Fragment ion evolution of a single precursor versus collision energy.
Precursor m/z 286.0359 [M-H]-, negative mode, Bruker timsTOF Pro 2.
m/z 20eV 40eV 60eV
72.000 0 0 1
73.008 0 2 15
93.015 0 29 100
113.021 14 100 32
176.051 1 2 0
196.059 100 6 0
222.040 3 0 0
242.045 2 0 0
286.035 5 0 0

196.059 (C10H8F2NO-) dominates at low energy and 93.015 (C6H2F-) at high energy.
Fragments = 196.059 C10H8F2NO-; 113.021 C6H3F2-; 93.015 C6H2F-; 73.008 C6H-
Formula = C12H11F2NO3S
Smiles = O=C(NC1(C(=O)O)CCSC1)c1cc(F)ccc1F
Name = 3-(2,5-difluorobenzamido)thiolane-3-carboxylic acid
